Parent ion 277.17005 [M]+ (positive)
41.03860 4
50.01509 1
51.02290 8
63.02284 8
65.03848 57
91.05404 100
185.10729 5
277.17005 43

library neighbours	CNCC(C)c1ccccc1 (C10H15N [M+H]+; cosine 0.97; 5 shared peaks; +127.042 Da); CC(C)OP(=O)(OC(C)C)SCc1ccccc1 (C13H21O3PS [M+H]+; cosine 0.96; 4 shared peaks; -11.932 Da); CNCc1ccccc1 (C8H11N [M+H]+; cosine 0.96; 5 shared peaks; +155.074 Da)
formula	C19H21N2+
diagnostic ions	91.05404 = benzyl/tropylium
smiles	Cc1c(C)[n+](Cc2ccccc2)cn1Cc1ccccc1
instrument	Orbitrap ID-X, MSn scans merged into one pseudo-MS2
collision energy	merged NCE 20/40/45/60
